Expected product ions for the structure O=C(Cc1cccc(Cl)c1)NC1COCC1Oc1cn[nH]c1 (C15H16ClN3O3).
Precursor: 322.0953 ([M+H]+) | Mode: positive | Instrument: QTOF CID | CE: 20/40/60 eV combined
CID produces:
peak_mz|rel. int.|Ion
322.0959|64|C15H17ClN3O3+
304.0859|9|C15H15ClN3O2+
222.0689|8|C12H13ClNO+
170.0935|71|C7H12N3O2+
170.0376|6|C8H9ClNO+
153.0670|12|
152.0827|6|C7H10N3O+
135.0566|16|
125.0160|100|C7H6Cl+
107.0614|7|
89.0396|6|C7H5+
85.0404|9|C3H5N2O+
CCS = 167.2
